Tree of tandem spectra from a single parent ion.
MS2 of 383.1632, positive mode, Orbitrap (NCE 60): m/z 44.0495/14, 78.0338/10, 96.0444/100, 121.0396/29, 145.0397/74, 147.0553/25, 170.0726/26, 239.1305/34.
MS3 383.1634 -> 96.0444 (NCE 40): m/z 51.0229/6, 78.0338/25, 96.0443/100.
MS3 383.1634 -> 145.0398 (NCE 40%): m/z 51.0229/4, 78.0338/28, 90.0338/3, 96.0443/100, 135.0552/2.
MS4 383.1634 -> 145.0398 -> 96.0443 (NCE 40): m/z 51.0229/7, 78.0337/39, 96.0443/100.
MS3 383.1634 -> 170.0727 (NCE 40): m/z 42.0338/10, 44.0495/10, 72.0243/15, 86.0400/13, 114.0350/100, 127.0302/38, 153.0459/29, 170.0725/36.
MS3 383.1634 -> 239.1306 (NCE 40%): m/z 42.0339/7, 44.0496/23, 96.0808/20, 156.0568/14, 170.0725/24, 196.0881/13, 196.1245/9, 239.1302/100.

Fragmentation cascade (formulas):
C19H20FN6O2+ -(C11H15FN4O)-> C8H5N2O+
C19H20FN6O2+ -(C12H11N3O)-> C7H9FN3O+
C19H20FN6O2+ -(C8H4N2O)-> C11H16FN4O+
Precursor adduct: [M+H]+
Molecular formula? C19H19FN6O2
Tentative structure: Cc1nc(N2CC3CN(c4cc(=O)n5ccccc5n4)CC3C2)[nH]c(=O)c1F
